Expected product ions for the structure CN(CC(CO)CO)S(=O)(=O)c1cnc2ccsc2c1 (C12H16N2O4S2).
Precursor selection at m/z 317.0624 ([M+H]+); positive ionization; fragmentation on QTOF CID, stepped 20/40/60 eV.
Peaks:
90.0345 4 / 106.9953 3 / 108.0036 2 / 118.0871 6 C5H12NO2+ /
124.0224 4 / 134.0067 100 C7H4NS+ / 136.0218 18 C7H6NS+ / 152.0171 5 /
197.9687 42 C7H4NO2S2+ / 199.9845 3 C7H6NO2S2+ / 215.9792 3 / 229.0112 5 C8H9N2O2S2+ /
241.0108 65 C9H9N2O2S2+ / 269.0412 2 C11H13N2O2S2+ / 299.0525 24 C12H15N2O3S2+ / 317.0625 83 C12H17N2O4S2+
CCS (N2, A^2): 167.3
